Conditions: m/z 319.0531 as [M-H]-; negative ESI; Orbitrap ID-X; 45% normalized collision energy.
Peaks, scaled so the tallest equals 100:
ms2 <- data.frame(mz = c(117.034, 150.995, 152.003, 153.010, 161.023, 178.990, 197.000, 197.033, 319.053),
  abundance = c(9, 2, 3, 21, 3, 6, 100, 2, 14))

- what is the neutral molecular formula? C17H14ClFO3
- Key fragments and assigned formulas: 197.000 C9H6ClO3-, 178.990 C9H4ClO2-, 161.023 C9H5O3-, 153.010 C8H6ClO-, 152.003 C8H5ClO-, 117.034 C8H5O-
- Common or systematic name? (E)-4-FLUOROPHENETHYL 3-(4-CHLORO-3-HYDROXYPHENYL)ACRYLATE
- Write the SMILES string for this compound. c1c(C=CC(=O)OCCc2ccc(F)cc2)ccc(Cl)c1O
